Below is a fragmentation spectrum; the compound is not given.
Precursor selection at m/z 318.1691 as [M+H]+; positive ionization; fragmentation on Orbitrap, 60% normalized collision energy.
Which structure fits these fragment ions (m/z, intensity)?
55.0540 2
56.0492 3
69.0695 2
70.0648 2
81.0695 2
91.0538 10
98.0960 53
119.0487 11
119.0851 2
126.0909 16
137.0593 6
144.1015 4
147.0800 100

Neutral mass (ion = [M+H]+): 318.1691 - 1.0073 = 317.1618 Da.
Against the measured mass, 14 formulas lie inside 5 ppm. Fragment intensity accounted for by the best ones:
C12H24N5O3P +0.5 ppm, 100%
C11H20FN7O3 +2.1 ppm, 100%
C18H23NO4 -2.8 ppm, 100%
C16H22F3NO2 +4.9 ppm, 100%
C11H23N7O2S -5.0 ppm, 100%
Coverage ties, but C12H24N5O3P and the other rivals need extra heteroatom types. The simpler C18H23NO4 is right (-2.8 ppm; RDBE 8).
MS2 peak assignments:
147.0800 C10H11O+, loss of C8H13NO3
126.0909 C7H12NO+, loss of C11H12O3
119.0487 C8H7O+, loss of C10H17NO3
98.0960 C6H12N+, loss of C12H12O4
91.0538 C7H7+, loss of C11H17NO4; benzyl/tropylium
Candidate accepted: CC1CC(C(=O)O)CN(C(=O)Cc2ccc3c(c2)CCCO3)C1, C18H23NO4.
